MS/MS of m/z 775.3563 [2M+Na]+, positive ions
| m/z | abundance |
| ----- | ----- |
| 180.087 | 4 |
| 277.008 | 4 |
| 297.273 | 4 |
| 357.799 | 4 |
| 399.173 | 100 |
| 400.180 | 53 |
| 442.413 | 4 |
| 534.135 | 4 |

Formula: C20H28N2O3S
Instrument: Bruker timsTOF Pro 2
Collision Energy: 20 eV
Ccs: 279.0
